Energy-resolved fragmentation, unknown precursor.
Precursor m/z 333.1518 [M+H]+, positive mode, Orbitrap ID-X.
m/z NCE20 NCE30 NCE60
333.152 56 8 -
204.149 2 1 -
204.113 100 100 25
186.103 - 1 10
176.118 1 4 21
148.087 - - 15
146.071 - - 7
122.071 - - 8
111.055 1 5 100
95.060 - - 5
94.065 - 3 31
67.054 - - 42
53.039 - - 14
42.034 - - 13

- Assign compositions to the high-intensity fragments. 204.113 C11H14N3O+, 186.103 C11H12N3+, 176.118 C10H14N3+, 148.087 C8H10N3+, 94.065 C6H8N+, 67.054 C5H7+, 53.039 C4H5+, 42.034 C2H4N+
- What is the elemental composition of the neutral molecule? C17H18F2N4O
- Assigned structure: Cc1ccc(N2CCCC(C(=O)Nc3ccc(F)cc3F)C2)nn1
